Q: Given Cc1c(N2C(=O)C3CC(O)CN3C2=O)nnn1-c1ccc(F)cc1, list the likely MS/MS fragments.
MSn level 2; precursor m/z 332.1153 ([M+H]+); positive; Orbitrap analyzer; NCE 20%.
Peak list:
# Tall (> 30 %)
332.1151 [C15H15FN5O3+], 148.0557, 86.0600 [C4H8NO+], 219.0678 [C10H8FN4O+]
# Medium (5–30 %)
191.0615
# Short (≤ 5 %)
68.0494 [C4H6N+]
